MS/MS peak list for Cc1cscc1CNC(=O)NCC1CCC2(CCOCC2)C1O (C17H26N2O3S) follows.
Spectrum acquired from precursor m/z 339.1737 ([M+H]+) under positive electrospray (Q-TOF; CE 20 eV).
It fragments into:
strong (>30%): 111.027 168.139 186.150 321.165 339.175
medium (5-30%): 128.054 151.113
CCS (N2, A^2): 180.4
